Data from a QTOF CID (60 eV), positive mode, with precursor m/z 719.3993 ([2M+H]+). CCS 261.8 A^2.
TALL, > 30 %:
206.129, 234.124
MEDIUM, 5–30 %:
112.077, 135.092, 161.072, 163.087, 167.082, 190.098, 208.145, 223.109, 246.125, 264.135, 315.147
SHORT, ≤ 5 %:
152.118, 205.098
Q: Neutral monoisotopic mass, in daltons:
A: 359.1957
Q: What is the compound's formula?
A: C18H25N5O3
Q: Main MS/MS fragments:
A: 234.124 C12H16N3O2+, 206.129 C11H16N3O+, 190.098 C10H12N3O+
Q: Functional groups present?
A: amide; lactam; pyrazole
Q: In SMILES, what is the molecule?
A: CCc1onc(C)c1NC(=O)C1CC(=O)N(CC)C1c1cnn(C)c1C
